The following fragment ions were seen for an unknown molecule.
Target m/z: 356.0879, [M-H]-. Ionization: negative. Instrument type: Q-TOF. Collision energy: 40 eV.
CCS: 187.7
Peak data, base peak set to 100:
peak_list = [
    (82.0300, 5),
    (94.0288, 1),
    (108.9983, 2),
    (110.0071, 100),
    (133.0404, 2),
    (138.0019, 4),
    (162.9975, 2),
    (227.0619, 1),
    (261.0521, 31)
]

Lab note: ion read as [M-H]-, so M = 356.0879 + 1.0073 = 357.0952 Da.
Mass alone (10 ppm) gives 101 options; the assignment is C18H16FN3O2S, error +1.3 ppm, RDBE 12.
What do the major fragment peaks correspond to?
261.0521 C13H10FN2OS-, loss of C5H5NO
138.0019 C6H4NOS-, loss of C12H11FN2O
110.0071 C5H4NS-, loss of C13H11FN2O2
82.0300 C4H4NO-, loss of C14H11FN2OS
Substructures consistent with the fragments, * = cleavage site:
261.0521 *Sc1ncccc1C(=O)NCc1ccc(F)cc1
138.0019 *Sc1ncccc1C(*)=O
110.0071 *Sc1ncccc1*
82.0300 *c1cc(C)on1
Formula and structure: C18H16FN3O2S; C(=O)(NCc1ccc(F)cc1)c1cccnc1SCc1cc(C)on1
